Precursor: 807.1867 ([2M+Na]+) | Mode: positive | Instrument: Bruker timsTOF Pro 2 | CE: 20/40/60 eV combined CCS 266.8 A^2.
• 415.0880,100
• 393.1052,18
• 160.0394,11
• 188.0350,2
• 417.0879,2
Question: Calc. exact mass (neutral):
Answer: 392.0984
Question: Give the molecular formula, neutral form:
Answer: C19H15F3N2O4
Question: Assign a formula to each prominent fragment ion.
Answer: 160.0394 C9H6NO2+
Question: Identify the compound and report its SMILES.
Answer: COc1ccccc1N(CC(F)(F)F)C(=O)CN1C(=O)c2ccccc2C1=O
